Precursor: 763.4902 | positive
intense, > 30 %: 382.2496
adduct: [2M+H]+
formula: C23H31N3O2
fragments: 382.2496 C23H32N3O2+
instrument: Bruker timsTOF Pro 2
collision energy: 20 eV
ccs: 281.9
